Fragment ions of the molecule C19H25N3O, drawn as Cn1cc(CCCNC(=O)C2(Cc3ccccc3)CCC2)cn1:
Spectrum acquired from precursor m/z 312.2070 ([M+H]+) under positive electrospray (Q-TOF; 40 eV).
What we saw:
|M/Z|rel. int.|
|-----|-----|
|67.054|3|
|91.054|100|
|95.061|7|
|96.068|2|
|117.070|11|
|123.092|3|
|145.066|2|
|145.102|7|
